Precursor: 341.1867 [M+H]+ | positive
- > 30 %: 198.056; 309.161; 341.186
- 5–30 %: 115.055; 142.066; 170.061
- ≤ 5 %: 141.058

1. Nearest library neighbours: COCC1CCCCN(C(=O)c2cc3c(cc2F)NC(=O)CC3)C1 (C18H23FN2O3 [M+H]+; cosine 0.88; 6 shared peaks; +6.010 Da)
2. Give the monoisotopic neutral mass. 340.1787
3. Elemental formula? C20H24N2O3
4. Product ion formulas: 309.161 C19H21N2O2+, 198.056 C12H8NO2+, 170.061 C11H8NO+, 142.066 C10H8N+
5. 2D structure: COCC1CCCCN(C(=O)c2ncccc2Oc2ccccc2)C1
6. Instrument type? Bruker timsTOF Pro 2
7. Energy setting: 20/40/60 eV combined
8. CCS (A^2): 178.9
